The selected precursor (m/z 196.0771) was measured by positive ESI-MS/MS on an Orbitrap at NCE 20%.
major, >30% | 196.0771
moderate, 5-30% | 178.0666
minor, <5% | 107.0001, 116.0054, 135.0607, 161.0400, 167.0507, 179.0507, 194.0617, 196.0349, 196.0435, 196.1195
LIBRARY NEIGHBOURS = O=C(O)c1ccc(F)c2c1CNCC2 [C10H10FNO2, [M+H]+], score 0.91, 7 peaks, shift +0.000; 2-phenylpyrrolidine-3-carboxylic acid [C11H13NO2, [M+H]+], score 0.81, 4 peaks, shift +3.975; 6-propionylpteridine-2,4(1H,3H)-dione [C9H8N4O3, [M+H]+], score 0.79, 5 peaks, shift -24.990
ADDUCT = [M+H]+
CANDIDATE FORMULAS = C10H10FNO2 (+1.4 ppm), C7H11F2NO3 (-4.5 ppm)
FORMULA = C10H10FNO2
FRAGMENTS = 178.0666 C10H9FNO+
SMILES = O=C(O)c1cc(F)cc2c1CNCC2
